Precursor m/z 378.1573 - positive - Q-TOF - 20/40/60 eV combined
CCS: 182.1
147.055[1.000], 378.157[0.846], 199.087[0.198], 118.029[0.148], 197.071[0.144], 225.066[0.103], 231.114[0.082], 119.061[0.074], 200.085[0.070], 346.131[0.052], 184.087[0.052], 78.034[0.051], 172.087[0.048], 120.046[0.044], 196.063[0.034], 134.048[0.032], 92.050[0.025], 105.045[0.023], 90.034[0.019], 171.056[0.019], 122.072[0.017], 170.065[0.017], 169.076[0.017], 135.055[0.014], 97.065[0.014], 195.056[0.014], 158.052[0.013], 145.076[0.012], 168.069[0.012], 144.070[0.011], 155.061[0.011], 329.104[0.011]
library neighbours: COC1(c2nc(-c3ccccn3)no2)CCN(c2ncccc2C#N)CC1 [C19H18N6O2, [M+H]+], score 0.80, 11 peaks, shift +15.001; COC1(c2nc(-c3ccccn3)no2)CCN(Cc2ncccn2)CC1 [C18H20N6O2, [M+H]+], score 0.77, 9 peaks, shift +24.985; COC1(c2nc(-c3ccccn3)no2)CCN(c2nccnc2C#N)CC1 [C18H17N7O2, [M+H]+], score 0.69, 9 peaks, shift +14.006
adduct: [M+H]+
formula: C20H19N5O3
fragments: 199.087 C12H11N2O+, 147.055 C8H7N2O+, 118.029 C7H4NO+
smiles: COC1(c2nc(-c3ccccn3)no2)CCN(c2nccc3occc23)CC1
